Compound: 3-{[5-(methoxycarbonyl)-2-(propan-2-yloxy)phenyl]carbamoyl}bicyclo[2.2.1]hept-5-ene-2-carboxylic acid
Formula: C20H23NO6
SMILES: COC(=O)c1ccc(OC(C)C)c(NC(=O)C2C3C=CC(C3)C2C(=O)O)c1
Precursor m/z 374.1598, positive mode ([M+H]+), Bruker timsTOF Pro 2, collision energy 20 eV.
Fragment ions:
tall:
210.114 [C11H16NO3+]	168.067 [C8H10NO3+]	266.065 [C12H12NO6+]
medium:
308.120	308.114 [C15H18NO6+]	290.105 [C15H16NO5+]	300.086 [C16H14NO5+]	165.055 [C9H9O3+]	136.039 [C7H6NO2+]	248.054	73.064 [C4H9O+]	356.152 [C20H22NO5+]
short:
249.059
Ion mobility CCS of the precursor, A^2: 191.7
